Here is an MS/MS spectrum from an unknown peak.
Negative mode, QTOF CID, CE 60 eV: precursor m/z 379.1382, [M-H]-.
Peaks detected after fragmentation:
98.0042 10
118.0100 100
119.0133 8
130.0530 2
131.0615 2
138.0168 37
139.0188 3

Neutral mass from [M-H]-: 379.1382 + 1.0073 = 380.1455 Da.
110 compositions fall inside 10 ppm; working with C21H18F2N4O (+1.6 ppm; RDBE 14).
Breaking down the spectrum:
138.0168 C7H2F2N-, loss of C14H15N3O
118.0100 C7HFN-, loss of C14H16FN3O
98.0042 C7N-, loss of C14H17F2N3O
Structural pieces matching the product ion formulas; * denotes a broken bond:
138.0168 *c1c(F)cc(C#N)cc1F
Formula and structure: C21H18F2N4O; N#Cc1cc(F)c(C(=O)N2CCC(Cc3nc4ccccc4[nH]3)CC2)c(F)c1
